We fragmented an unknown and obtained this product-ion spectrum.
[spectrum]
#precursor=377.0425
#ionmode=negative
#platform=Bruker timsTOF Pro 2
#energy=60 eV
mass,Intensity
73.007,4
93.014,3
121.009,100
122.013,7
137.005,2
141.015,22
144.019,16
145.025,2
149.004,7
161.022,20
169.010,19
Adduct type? [M-H]-. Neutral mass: 378.0497. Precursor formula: C14H12F3N2O5S-. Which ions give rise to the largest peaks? 169.010 C8H3F2O2-; 161.022 C7H4F3O-; 149.004 C8H2FO2-; 144.019 C7H3F3-; 141.015 C7H3F2O-. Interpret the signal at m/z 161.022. C7H4F3O-. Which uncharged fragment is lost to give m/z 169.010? C6H9FN2O3S. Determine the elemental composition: C14H13F3N2O5S. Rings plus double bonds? 8. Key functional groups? carboxylic acid; aniline nitrogen; sulfonamide; benzene ring; trifluoromethyl. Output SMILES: CCc1onc(C)c1NS(=O)(=O)c1ccc(C(=O)O)c(C(F)(F)F)c1.
